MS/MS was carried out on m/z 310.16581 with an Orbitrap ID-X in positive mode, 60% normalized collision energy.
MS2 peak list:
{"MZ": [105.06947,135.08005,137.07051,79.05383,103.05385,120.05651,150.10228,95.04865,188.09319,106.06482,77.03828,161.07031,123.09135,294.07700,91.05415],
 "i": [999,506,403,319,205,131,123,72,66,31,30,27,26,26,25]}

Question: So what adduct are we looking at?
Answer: [M+H]+
Question: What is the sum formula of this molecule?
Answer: C17H19N5O
Question: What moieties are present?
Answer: methoxy, aniline nitrogen, benzene ring, pyrazole, pyrimidine
Question: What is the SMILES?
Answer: Cc1cnn(-c2cc(NCCc3ccccc3OC)ncn2)c1
Question: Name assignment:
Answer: N-[2-(2-methoxyphenyl)ethyl]-6-(4-methyl-1H-pyrazol-1-yl)pyrimidin-4-amine
